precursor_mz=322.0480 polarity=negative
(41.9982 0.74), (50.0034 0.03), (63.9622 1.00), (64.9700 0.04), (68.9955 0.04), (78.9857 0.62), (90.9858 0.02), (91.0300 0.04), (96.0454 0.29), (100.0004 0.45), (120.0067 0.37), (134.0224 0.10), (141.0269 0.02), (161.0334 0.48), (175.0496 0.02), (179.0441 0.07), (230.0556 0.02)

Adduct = [M-H]-
Formula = C11H12F3N3O3S
Fragments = 161.0334 C6H4F3N2-; 96.0454 C5H6NO-; 91.0300 C5H3N2-; 78.9857 CH3O2S-; 68.9955 CF3-; 64.9700 HO2S-; 63.9622 O2S-; 41.9982 CNO-
Rdbe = 6
Smiles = Cc1nc(C(=O)NC2CCS(=O)(=O)C2)cc(C(F)(F)F)n1
Instrument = Orbitrap ID-X
Collision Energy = 60% (normalized)
